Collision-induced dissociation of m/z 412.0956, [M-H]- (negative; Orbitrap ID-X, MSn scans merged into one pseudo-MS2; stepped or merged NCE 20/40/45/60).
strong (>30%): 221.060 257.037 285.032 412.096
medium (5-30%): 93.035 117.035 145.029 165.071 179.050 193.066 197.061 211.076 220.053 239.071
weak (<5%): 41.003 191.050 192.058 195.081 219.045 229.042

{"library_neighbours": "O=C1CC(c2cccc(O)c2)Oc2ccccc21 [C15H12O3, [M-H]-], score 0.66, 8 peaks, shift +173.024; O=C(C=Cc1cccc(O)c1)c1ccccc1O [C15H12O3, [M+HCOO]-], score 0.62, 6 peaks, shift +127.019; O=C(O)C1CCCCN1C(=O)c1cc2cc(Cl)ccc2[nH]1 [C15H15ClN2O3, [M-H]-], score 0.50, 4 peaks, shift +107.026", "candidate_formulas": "C22H20ClNO5 (-0.3 ppm), C16H21ClN5O4P (+2.2 ppm), C16H15N9O3S (+2.5 ppm), C16H20F4NO5P (+3.3 ppm), C18H13F2N7O3 (-4.6 ppm); 103 CHNOPSFCl formulas within 5 ppm", "formula": "C22H20ClNO5", "fragments": "285.032 C16H10ClO3-, 257.037 C15H10ClO2-, 221.060 C15H9O2-, 193.066 C14H9O-, 145.029 C9H5O2-", "smiles": "O=C1C(=O)N(CC2CCCO2)C(c2ccc(O)cc2)C1=C(O)c1ccc(Cl)cc1"}
